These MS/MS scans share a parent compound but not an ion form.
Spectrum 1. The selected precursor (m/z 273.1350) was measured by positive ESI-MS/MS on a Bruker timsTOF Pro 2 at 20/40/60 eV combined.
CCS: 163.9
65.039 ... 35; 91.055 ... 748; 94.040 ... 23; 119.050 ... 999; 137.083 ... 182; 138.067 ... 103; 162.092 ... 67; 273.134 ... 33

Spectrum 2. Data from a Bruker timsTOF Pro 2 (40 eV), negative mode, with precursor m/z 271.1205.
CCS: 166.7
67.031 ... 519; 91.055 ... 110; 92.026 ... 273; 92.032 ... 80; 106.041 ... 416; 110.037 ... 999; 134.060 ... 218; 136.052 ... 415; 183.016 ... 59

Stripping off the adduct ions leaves 272.1277 from 273.1350 as [M+H]+; 272.1278 from 271.1205 as [M-H]-.
Molecular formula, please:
C14H16N4O2
Can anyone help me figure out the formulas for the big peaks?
from the [M-H]- precursor, 136.052 C6H6N3O-; 110.037 C4H4N3O-; 106.041 C5H4N3-; 92.026 C4H2N3-; 67.031 C3H3N2-
Can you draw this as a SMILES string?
Cc1ccccc1C(=O)NCCNC(=O)c1ccn[nH]1
